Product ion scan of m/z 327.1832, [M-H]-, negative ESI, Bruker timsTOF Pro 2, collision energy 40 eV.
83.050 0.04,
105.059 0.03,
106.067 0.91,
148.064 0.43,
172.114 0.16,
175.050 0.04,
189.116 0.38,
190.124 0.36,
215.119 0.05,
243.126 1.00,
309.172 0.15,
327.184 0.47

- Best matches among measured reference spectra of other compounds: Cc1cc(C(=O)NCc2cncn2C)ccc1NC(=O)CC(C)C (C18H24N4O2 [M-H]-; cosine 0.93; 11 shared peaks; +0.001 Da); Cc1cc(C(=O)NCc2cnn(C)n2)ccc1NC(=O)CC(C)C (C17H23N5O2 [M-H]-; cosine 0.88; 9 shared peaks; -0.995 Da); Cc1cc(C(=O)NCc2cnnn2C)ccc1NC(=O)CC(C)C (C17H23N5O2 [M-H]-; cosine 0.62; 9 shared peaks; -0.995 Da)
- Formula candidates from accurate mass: C18H24N4O2 (+1.7 ppm), C13H30FN2O4P (-6.8 ppm), C12H29ClN4O4 (+8.4 ppm), C15H28N4O2S (-8.6 ppm); 30 CHNOPSFCl formulas within 10 ppm
- Best-fit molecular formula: C18H24N4O2
- Peak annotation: 243.126 C13H15N4O-; 190.124 C12H16NO-; 172.114 C12H14N-; 148.064 C8H8N2O-; 106.067 C7H8N-
- Canonical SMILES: Cc1cc(C(=O)NCc2ccnn2C)ccc1NC(=O)CC(C)C
- State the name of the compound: 3-methyl-N-[(1-methyl-1H-pyrazol-5-yl)methyl]-4-(3-methylbutanamido)benzamide
